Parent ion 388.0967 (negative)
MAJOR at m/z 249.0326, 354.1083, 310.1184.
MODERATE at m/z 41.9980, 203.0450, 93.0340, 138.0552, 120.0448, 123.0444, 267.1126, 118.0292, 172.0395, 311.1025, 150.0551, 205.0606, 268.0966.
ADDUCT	[M-H]-
NEUTRAL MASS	389.1045
FORMULA	C18H19N3O5S
PRECURSOR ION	C18H18N3O5S-
FRAGMENTS	354.1083 C18H16N3O5-, 310.1184 C17H16N3O3-, 249.0326 C11H9N2O3S-, 203.0450 C10H7N2O3-, 138.0552 C7H8NO2-, 120.0448 C7H6NO-, 93.0340 C6H5O-, 41.9980 CNO-
NEUTRAL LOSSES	H2S (hydrogen sulfide) to 354.1083
DIAGNOSTIC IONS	41.9980 = cyanate
SMILES	C(=O)(O)C1=C(C=CC)CSC2C(NC(=O)C(N)c3ccc(O)cc3)C(=O)N12
NAME	Cefprozil
INSTRUMENT	Orbitrap ID-X
COLLISION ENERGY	NCE 15/20/60 merged
